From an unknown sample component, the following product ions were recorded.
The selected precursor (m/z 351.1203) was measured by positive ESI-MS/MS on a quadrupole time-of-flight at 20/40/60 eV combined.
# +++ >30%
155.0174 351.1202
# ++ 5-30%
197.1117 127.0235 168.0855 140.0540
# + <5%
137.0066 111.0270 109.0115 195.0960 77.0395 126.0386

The [M+H]+ assignment implies a neutral mass of 351.1203 - 1.0073 = 350.1130 Da.
Formula: C17H22N2O2S2, +2.2 ppm, RDBE 8 (one of 101 candidates at 10 ppm).
Going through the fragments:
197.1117 C10H17N2S+, loss of C7H6O2S
168.0855 C9H14NS+, loss of C8H9NO2S
155.0174 C7H7O2S+, loss of C10H16N2S
140.0540 C7H10NS+, loss of C10H13NO2S
137.0066 C7H5OS+, loss of C10H18N2OS
Formula C17H22N2O2S2 - structure Cc1nc(C2CCCN(Cc3cc(C(=O)O)sc3C)C2)sc1C.
